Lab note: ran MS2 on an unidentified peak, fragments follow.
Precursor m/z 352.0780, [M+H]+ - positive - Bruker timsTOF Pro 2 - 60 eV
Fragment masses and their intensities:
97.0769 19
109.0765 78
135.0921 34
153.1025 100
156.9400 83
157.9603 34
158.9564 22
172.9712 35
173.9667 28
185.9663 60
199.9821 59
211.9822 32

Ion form [M+H]+; neutral M computed as 352.0780 - 1.0073 = 351.0707.
Elemental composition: C14H18BrN5O, +3.6 ppm, RDBE 8.
Assigned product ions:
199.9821 C6H7BrN3+, loss of C8H12N2O
185.9663 C5H5BrN3+, loss of C9H14N2O
156.9400 C4H2BrN2+, loss of C10H17N3O
153.1025 C8H13N2O+, loss of C6H6BrN3
109.0765 C6H9N2+, loss of C8H10BrN3O
Matched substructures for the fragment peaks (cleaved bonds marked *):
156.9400 *c1ncc(Br)cn1
109.0765 *Cn1nc(C)cc1C
The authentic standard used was 4-(5-bromopyrimidin-2-yl)-2-[(3,5-dimethyl-1H-pyrazol-1-yl)methyl]morpholine, C14H18BrN5O, SMILES Cc1cc(C)n(CC2CN(c3ncc(Br)cn3)CCO2)n1.
